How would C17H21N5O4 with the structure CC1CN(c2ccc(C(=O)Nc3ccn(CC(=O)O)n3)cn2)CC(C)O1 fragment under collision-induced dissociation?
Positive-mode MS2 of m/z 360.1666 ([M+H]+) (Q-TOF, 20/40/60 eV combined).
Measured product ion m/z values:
{133.077, 0.110} <C8H9N2+>
{135.092, 0.247} <C8H11N2+>
{161.071, 0.211} <C9H9N2O+>
{193.134, 0.227} <C11H17N2O+>
{219.114, 0.716} <C12H15N2O2+>
{302.125, 0.071} <C14H16N5O3+>
{342.156, 0.202} <C17H20N5O3+>
{360.167, 1.000} <C17H22N5O4+>
Ion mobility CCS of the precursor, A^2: 184.3
